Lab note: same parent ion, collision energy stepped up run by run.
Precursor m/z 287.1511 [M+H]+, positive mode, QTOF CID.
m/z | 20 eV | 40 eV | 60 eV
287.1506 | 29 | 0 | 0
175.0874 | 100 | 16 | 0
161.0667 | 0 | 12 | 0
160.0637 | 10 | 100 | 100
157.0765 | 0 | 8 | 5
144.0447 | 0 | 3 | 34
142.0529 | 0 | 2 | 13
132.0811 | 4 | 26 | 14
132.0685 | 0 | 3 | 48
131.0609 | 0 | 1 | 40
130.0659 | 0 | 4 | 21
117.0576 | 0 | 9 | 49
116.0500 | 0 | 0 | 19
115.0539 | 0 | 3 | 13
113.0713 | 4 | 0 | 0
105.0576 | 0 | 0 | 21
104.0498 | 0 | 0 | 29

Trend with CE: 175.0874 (C10H11N2O+) dominant early, 160.0637 (C9H8N2O+) dominant late.
Question: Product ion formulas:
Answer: 175.0874 C10H11N2O+; 160.0637 C9H8N2O+; 144.0447 C9H6NO+; 142.0529 C9H6N2+; 132.0811 C9H10N+; 132.0685 C8H8N2+; 131.0609 C8H7N2+; 130.0659 C9H8N+
Question: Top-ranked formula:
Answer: C15H18N4O2
Question: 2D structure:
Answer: CC(C)c1noc(CNc2cccc3c2CCNC3=O)n1
